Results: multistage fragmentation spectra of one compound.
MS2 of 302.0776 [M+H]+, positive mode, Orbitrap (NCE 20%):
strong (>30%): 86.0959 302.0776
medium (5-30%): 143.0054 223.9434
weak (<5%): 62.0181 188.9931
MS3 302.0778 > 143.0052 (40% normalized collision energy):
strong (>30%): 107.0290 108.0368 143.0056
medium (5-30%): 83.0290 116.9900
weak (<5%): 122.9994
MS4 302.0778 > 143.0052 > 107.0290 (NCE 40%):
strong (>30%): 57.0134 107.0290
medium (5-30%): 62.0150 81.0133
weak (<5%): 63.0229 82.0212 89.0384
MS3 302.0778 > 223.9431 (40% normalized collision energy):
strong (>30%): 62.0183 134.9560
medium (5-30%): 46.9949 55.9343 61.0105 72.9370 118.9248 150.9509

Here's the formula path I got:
C14H18ClFNOS+ -(C7H13NOS)-> C7H5ClF+ -(ClH)-> C7H4F+
Q: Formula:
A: C14H17ClFNOS
Q: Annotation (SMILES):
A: O=C(CSCc1c(F)cccc1Cl)N1CCCCC1
